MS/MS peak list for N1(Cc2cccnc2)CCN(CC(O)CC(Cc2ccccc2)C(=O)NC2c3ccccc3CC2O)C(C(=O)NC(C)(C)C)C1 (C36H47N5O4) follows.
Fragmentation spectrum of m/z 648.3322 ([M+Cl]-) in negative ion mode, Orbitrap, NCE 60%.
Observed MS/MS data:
275.186 (999) [C15H23N4O-]
92.050 (418) [C6H6N-]
119.061 (296) [C7H7N2-]
130.066 (226) [C9H8N-]
155.118 (223)
